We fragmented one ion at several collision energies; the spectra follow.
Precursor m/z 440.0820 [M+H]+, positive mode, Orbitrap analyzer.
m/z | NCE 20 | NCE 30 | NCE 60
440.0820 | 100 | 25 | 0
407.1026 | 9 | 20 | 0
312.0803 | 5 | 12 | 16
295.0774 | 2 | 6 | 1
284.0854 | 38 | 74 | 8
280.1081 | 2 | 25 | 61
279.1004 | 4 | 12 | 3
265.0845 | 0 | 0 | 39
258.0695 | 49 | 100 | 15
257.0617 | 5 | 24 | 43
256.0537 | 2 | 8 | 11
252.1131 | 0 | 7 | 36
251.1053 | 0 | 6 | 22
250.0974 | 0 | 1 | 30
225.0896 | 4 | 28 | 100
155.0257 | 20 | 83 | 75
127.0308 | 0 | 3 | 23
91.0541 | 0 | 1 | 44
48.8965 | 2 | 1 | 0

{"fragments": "407.1026 C22H18ClN3O3+, 312.0803 C16H14N3O2S+, 284.0854 C15H14N3OS+, 280.1081 C16H14N3O2+, 258.0695 C13H12N3OS+, 256.0537 C13H10N3OS+, 252.1131 C15H14N3O+, 250.0974 C15H12N3O+", "formula": "C22H18ClN3O3S", "smiles": "CC(Oc1cccc(Cl)c1)C(=O)Nc1ccc2c(c1)Sc1ncccc1C(=O)N2C"}
